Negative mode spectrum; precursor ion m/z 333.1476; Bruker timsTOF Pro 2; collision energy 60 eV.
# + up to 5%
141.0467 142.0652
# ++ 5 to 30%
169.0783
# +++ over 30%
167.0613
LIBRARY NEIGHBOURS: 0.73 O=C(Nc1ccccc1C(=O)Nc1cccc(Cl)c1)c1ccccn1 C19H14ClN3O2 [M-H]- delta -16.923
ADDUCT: [M-H]-
NEUTRAL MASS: 334.1542
FORMULA: C18H18N6O
FRAGMENTS: 169.0783 C11H9N2-; 167.0613 C11H7N2-
SMILES: O=C(Nc1cccnc1-c1ccccc1)NC1CCc2ncnn2C1
